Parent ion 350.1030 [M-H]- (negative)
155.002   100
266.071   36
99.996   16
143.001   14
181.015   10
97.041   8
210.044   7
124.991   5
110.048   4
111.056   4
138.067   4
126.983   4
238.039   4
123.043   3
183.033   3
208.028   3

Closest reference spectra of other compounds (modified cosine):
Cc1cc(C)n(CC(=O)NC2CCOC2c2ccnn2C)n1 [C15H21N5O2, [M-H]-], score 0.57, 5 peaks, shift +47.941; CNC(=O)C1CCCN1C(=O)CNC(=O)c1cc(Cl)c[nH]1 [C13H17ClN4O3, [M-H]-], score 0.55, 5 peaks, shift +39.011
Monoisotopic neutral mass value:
351.1098
What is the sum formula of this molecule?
C15H18ClN5O3
Assign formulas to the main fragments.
266.071 C12H13ClN3O2-; 155.002 C6H4ClN2O-; 99.996 C4H3ClN-
Connectivity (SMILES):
Cc1noc(C2COCCN2C2CN(C(=O)c3cc(Cl)c[nH]3)C2)n1
MS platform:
Bruker timsTOF Pro 2
CE:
40 eV
CCS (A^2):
189.1
